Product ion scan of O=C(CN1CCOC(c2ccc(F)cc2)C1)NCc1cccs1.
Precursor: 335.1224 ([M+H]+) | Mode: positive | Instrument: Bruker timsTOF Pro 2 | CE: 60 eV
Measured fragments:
97.0110; 1.00 | 103.0547; 0.05 | 109.0453; 0.12 | 123.0608; 0.05 | 133.0451; 0.05 | 135.0488; 0.07 | 148.0561; 0.18 | 150.0712; 0.06
Collision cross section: 184.2
